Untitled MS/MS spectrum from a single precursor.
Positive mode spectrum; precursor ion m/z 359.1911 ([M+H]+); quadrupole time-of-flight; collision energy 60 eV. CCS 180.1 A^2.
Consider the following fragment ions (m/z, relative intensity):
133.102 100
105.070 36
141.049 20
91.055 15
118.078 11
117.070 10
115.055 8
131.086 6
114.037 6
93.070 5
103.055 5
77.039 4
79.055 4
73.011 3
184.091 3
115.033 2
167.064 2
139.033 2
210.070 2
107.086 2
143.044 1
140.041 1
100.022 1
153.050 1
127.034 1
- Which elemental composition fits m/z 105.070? C8H9+
- What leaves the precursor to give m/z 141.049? C13H18N2O
- Do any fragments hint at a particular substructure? 91.055 = benzyl/tropylium, 77.039 = phenyl
- Which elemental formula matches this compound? C19H26N4OS
- Deduced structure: Cc1cc(C)c(CNC(=O)N2CCN(c3nc(C)cs3)CC2)c(C)c1
